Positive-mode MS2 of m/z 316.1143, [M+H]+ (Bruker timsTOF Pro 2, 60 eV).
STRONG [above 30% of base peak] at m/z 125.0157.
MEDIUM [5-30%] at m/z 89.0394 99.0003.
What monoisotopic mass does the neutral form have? 315.1060. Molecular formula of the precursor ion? C15H23ClNO2S+. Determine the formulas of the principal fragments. 125.0157 C7H6Cl+; 89.0394 C7H5+. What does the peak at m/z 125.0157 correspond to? C7H6Cl+. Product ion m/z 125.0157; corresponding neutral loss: C8H17NO2S. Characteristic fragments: 125.0157 = chlorobenzyl. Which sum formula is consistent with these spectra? C15H22ClNO2S. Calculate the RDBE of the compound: 5. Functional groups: secondary amine; benzene ring; aryl chloride. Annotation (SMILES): CCC(CNC1CCCS(=O)(=O)C1)c1ccc(Cl)cc1.
